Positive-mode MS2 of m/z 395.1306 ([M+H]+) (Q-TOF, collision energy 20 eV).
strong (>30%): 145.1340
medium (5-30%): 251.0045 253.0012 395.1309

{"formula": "C18H23ClN4O2S", "fragments": "251.0045 C11H8ClN2OS+; 145.1340 C7H17N2O+", "groups": "tertiary amine, urea, benzene ring, morpholine, thiazole, aryl chloride", "smiles": "CN(C)CC1CN(C(=O)Nc2ncc(Cc3ccccc3Cl)s2)CCO1"}
